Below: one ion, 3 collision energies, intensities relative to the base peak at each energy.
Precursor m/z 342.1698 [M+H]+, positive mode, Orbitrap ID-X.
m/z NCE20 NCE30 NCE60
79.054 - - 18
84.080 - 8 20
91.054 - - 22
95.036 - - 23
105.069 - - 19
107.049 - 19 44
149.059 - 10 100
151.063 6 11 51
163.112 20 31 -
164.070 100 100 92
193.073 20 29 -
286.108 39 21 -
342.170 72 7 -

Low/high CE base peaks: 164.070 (C9H10NO2+) / 149.059 (C9H9O2+).
1. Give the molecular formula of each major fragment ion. 193.073 C10H11NO3+; 164.070 C9H10NO2+; 149.059 C9H9O2+; 107.049 C7H7O+; 105.069 C8H9+; 91.054 C7H7+; 84.080 C5H10N+; 79.054 C6H7+
2. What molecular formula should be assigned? C20H23NO4
3. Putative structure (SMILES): CCC(C(=O)NCCC(O)c1ccc2c(c1)OCO2)c1ccccc1
